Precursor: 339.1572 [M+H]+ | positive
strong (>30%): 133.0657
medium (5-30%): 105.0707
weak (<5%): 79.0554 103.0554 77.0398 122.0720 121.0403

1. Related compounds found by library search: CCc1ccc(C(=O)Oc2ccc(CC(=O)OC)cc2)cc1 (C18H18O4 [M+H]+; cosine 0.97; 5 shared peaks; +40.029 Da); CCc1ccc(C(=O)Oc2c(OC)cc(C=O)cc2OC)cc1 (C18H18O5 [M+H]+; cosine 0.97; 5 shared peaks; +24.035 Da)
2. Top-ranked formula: C17H18N6O2
3. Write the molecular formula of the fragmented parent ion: C17H19N6O2+
4. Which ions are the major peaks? 133.0657 C9H9O+, 105.0707 C8H9+, 79.0554 C6H7+
5. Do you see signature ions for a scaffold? 77.0398 = phenyl
6. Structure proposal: Cc1c(C(=O)NCc2cccc3c2OCC3)nnn1-c1ccn(C)n1
7. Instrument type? Bruker timsTOF Pro 2
8. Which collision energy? 40 eV
9. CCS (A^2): 262.6
